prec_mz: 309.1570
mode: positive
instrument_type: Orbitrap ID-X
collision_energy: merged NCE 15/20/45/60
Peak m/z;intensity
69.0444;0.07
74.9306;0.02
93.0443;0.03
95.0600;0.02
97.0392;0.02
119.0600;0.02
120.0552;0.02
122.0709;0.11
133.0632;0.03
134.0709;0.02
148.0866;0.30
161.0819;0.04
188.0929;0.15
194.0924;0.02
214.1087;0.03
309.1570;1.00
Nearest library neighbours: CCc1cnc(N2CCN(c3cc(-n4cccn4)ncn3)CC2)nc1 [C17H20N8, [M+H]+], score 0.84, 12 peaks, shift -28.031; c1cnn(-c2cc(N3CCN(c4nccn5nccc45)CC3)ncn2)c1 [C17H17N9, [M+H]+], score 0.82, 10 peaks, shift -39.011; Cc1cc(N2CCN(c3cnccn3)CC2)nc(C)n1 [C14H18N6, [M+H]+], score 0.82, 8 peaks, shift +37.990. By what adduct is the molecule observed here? [M+H]+. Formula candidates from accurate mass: C15H16N8 (-0.2 ppm), C14H20N4O4 (+4.1 ppm), C12H22F2N4OS (+4.8 ppm); 12 CHNOPSFCl formulas within 5 ppm. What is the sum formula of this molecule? C15H16N8. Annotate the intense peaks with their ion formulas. 188.0929 C9H10N5+, 161.0819 C8H9N4+, 148.0866 C8H10N3+, 122.0709 C6H8N3+, 69.0444 C3H5N2+. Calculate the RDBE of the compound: 12. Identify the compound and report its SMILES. c1cnc(N2CCN(c3cc(-n4ccnc4)ncn3)CC2)nc1.
